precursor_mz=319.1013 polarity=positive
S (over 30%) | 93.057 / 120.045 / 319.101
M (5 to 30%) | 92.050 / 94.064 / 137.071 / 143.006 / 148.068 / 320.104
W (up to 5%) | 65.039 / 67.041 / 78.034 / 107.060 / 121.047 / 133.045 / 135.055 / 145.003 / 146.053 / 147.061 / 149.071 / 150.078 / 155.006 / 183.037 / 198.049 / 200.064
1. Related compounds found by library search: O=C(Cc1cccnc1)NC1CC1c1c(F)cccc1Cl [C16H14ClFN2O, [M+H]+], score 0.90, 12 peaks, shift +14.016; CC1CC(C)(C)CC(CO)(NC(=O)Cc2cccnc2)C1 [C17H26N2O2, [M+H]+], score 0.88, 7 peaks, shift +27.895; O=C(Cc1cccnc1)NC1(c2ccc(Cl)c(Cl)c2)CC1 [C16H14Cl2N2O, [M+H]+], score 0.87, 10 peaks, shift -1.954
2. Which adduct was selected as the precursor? [M+H]+
3. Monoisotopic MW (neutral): 318.0935
4. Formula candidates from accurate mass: C17H16ClFN2O (+1.6 ppm), C10H24ClN2O3PS (+2.0 ppm), C9H20ClFN4O3S (+3.6 ppm), C12H16ClF5N2 (+5.7 ppm); 65 CHNOPSFCl formulas within 10 ppm
5. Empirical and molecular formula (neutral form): C17H16ClFN2O
6. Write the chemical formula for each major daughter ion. 120.045 C7H6NO+, 93.057 C6H7N+, 92.050 C6H6N+
7. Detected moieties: amide; benzene ring; pyridine; aryl fluoride; aryl chloride
8. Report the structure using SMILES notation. c1(CC(=O)NCC2(c3ccc(F)cc3Cl)CC2)cccnc1
9. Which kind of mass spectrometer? Bruker timsTOF Pro 2
10. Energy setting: 20/40/60 eV combined
11. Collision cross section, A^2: 169.2
